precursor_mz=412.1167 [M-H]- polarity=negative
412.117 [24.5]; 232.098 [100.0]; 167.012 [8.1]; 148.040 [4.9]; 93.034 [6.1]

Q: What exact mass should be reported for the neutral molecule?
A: 413.1255
Q: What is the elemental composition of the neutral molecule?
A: C20H20ClN5O3
Q: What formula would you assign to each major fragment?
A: 232.098 C13H14NO3-; 167.012 C6H4ClN4-; 148.040 C8H6NO2-
Q: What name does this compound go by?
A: N-[(2H-1,3-BENZODIOXOL-5-YL)METHYL]-1-{8-CHLORO-[1,2,4]TRIAZOLO[4,3-A]PYRIDIN-3-YL}PIPERIDINE-3-CARBOXAMIDE
Q: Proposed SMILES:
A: O=C(NCc1ccc2c(c1)OCO2)C1CCCN(c2nnc3c(Cl)cccn23)C1
Q: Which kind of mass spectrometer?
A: Orbitrap ID-X
Q: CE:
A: NCE 20/30/60 merged
